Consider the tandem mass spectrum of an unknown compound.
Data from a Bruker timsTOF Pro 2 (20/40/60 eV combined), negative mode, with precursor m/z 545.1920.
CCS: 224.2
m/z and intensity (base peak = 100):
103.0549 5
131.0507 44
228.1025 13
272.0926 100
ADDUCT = [2M-H]-
FORMULA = C15H15NO4
GROUPS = carboxylic acid; amide; benzene ring; pyrrolidine; furan
SMILES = Cc1c(C(=O)N2CCC(C(=O)O)C2)oc2ccccc12
